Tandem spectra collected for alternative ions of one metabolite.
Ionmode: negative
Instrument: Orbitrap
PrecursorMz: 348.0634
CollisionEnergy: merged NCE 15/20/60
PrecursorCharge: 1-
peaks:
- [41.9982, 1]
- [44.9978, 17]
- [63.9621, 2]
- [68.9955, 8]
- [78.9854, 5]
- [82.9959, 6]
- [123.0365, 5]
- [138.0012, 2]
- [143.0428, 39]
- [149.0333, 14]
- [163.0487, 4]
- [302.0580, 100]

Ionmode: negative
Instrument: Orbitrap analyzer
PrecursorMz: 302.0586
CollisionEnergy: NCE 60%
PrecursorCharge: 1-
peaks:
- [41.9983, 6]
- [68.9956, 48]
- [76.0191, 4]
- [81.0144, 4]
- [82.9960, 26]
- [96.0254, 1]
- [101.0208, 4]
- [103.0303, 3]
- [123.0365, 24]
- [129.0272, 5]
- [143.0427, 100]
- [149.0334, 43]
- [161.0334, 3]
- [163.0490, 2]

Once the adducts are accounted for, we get 303.0652 from 348.0634 as [M+HCOO]-; 303.0659 from 302.0586 as [M-H]-.
1. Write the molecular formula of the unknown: C12H12F3N3OS
2. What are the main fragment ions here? from the [M+HCOO]- precursor, 302.0580 C12H11F3N3OS-; 149.0333 C5H4F3N2-; 143.0428 C6H5F2N2-; 82.9959 C4H3S-; 68.9955 CF3-
3. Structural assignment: Cc1cc(C(F)(F)F)nn1CC(=O)NCc1cccs1
